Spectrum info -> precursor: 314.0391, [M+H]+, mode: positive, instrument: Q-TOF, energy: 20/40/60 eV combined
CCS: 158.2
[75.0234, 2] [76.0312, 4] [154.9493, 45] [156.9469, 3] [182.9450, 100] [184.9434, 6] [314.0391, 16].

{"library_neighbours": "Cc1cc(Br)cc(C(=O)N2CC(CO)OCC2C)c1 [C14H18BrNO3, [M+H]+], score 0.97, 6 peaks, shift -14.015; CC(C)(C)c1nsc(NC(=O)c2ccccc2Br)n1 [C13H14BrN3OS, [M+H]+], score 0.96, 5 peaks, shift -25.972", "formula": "C13H16BrNO3", "smiles": "COC1CN(C(=O)c2ccccc2Br)CC1OC", "name": "(3R,4S)-1-(2-bromobenzoyl)-3,4-dimethoxypyrrolidine"}
